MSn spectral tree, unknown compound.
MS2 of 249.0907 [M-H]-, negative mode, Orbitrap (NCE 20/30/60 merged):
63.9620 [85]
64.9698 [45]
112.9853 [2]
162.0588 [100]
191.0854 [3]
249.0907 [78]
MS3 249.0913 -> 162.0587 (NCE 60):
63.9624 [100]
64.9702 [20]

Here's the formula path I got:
C9H17N2O4S- -(C3H5NO2)-> C6H12NO2S-
- Assigned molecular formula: C9H18N2O4S
- Output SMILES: CC1CCCCN1S(=O)(=O)N(C)CC(=O)O
